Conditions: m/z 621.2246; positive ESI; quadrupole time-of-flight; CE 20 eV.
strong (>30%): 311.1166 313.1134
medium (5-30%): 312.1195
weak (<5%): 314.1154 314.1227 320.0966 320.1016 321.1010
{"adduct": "[2M+H]+", "formula": "C15H19ClN2O3", "rdbe": "7"}
